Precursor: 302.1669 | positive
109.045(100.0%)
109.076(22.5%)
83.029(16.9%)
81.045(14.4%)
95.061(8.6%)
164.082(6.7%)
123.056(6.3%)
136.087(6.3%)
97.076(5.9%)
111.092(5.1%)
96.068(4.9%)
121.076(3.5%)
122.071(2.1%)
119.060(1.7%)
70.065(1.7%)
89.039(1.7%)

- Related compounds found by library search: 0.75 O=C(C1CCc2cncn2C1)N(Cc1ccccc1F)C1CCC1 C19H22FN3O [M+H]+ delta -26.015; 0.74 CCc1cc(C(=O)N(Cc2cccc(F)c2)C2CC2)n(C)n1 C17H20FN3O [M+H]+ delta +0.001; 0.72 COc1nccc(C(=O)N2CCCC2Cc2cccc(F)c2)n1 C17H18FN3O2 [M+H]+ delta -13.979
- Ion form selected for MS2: [M+H]+
- Formula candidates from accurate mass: C17H20FN3O (+1.9 ppm), C7H21F2N9S (-4.1 ppm), C14H24FN3OS (-9.3 ppm); 21 CHNOPSFCl formulas within 10 ppm
- what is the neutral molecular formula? C17H20FN3O
- For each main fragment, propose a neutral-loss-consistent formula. 109.045 C7H6F+; 95.061 C5H7N2+; 81.045 C4H5N2+
- Proposed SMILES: Cc1cc(C(=O)N(Cc2ccccc2F)C2CCC2)n(C)n1
- MS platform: Bruker timsTOF Pro 2
- Energy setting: 60 eV
- CCS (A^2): 169.7
